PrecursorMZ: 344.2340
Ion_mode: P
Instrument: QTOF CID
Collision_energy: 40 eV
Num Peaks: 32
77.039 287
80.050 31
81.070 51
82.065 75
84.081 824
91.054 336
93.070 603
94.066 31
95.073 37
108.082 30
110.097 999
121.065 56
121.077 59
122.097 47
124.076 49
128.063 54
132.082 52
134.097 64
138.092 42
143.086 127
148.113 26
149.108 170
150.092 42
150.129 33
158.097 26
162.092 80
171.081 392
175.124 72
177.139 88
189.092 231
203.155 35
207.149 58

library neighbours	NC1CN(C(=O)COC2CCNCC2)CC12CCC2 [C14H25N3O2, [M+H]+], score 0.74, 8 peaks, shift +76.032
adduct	[M+H]+
candidate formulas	C15H32F3N3S (-0.5 ppm), C12H31ClFN7O (+1.3 ppm), C20H29N3O2 (+2.2 ppm), C15H29F4N3O (+6.0 ppm), C17H33N3O2S (-7.6 ppm); 21 CHNOPSFCl formulas within 10 ppm
formula	C20H29N3O2
fragments	110.097 C7H12N+, 93.070 C7H9+, 84.081 C5H10N+
diagnostic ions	84.081 = tetrahydropyridinium (piperidine type); 77.039 = phenyl
rdbe	8
groups	amide; methoxy; primary amine; aniline nitrogen; benzene ring; piperidine
smiles	COc1cccc(NC2CCN(C(=O)C3(N)CC4(CCC4)C3)CC2)c1
